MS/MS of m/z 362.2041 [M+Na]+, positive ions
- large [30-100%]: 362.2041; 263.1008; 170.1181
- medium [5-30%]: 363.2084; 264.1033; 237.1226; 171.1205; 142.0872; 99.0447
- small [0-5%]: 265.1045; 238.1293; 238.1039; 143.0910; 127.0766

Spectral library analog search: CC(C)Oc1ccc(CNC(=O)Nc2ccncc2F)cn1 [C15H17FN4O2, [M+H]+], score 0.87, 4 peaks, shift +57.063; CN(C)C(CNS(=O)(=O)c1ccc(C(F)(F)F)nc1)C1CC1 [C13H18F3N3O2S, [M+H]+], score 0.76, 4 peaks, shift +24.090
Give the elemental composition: C17H29N3O4
Q: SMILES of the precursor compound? CCOC(=O)C1CCCN(CC(=O)NC(=O)NC2CCCCC2)C1
MS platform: Bruker timsTOF Pro 2
Energy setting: stepped 20/40/60 eV
Collision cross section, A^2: 196.5
